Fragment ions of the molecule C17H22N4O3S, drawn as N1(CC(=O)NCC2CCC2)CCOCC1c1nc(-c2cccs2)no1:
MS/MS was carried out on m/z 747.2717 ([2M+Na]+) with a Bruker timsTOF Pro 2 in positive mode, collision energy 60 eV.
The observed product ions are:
peak 98.060 I=16
peak 146.999 I=5
peak 166.049 I=5
peak 385.131 I=100
CCS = 259.4
